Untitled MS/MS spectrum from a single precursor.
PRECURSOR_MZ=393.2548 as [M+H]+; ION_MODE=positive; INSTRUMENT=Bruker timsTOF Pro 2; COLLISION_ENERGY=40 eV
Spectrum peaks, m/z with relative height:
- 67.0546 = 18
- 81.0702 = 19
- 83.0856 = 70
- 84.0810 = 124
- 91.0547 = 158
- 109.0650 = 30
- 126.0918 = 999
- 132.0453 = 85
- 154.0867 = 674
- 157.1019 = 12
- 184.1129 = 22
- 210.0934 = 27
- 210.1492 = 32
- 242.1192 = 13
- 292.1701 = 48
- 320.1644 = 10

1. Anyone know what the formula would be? C25H32N2O2
2. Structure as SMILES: c1(Cc2ccccc2)ccccc1NC(=O)C1(CC(=O)NC(C)(C)C)CCCC1
